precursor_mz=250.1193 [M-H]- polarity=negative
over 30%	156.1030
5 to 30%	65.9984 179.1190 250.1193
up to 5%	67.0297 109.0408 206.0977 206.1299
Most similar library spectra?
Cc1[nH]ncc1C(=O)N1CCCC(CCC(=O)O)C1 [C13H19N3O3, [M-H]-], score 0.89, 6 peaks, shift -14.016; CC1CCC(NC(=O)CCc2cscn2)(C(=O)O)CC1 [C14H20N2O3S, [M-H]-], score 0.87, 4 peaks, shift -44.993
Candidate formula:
C12H17N3O3
Calculate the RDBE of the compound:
6
SMILES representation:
O=C(O)CCC1CCN(C(=O)c2cn[nH]c2)CC1
Instrument:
Orbitrap ID-X, MSn scans merged into one pseudo-MS2
Which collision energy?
NCE 20/30/40/45/60 merged
